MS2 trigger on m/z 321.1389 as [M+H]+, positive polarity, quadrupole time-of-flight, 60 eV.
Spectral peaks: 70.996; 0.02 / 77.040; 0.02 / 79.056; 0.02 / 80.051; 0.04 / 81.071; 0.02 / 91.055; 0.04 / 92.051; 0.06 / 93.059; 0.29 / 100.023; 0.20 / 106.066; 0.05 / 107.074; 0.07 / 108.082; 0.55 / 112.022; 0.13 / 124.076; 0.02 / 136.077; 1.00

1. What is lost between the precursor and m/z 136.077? C7H11N3OS
2. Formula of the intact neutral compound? C15H20N4O2S
3. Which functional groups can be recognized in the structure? urea; pyridine; thiazole
4. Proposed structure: Cc1cc(C)c(CNC(=O)N(C)Cc2cnc(C)s2)c(=O)[nH]1
